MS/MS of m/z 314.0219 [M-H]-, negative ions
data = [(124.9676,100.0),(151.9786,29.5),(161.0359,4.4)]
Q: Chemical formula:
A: C12H8F3N3O2S
Q: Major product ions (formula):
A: 161.0359 C8H5N2O2-; 151.9786 C4HF3NS-
Q: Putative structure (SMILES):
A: NC(=O)c1ccc(NC(=O)c2scnc2C(F)(F)F)cc1
Q: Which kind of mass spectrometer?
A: Bruker timsTOF Pro 2
Q: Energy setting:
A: 40 eV
Q: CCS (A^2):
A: 174.2
